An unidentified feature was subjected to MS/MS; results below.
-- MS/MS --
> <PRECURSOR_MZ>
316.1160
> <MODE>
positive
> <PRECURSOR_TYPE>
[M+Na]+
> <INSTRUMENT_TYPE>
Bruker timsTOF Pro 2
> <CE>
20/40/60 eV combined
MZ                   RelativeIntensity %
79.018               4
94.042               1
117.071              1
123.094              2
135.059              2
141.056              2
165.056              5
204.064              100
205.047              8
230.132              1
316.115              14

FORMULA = C15H19NO5
SMILES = COc1ccc(C(=O)NC(C)(C(=O)O)C2CC2)c(OC)c1
